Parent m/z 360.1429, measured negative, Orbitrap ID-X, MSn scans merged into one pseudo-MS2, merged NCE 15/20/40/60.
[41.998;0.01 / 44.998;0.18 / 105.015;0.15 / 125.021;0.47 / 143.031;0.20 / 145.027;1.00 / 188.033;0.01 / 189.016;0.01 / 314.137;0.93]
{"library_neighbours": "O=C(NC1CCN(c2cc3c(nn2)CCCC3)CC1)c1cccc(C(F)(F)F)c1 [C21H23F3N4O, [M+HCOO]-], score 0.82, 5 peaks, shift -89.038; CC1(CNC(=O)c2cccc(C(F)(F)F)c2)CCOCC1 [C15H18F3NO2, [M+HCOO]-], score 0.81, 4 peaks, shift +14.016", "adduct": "[M+HCOO]-", "neutral_mass": "315.1446", "formula": "C16H20F3NO2", "rdbe": "6", "groups": "amide; benzene ring; aryl fluoride", "smiles": "CC(C)(NC(=O)c1ccc(C(F)F)c(F)c1)C1CCOCC1"}
